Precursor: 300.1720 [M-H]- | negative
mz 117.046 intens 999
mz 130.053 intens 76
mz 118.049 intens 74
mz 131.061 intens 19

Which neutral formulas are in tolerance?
C8H25FN7O2P (+0.5 ppm), C17H23N3O2 (+0.8 ppm), C12H24ClN7 (+3.7 ppm); 15 CHNOPSFCl formulas within 10 ppm
Formula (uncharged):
C17H23N3O2
Major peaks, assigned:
130.053 C8H6N2-, 117.046 C7H5N2-
Assigned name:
2-{1-[(1-propyl-1H-1,3-benzodiazol-2-yl)methyl]pyrrolidin-2-yl}acetic acid
Best-matching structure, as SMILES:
CCCn1c(CN2CCCC2CC(=O)O)nc2ccccc21
Instrument:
Bruker timsTOF Pro 2
Collision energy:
60 eV
CCS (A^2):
174.5
